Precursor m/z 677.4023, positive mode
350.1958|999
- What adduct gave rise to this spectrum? [2M+Na]+
- Proposed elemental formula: C18H25N5O
- Peak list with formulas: 350.1958 C18H25N5NaO+
- Instrument: Bruker timsTOF Pro 2
- Collision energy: 20 eV
- CCS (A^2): 266.0
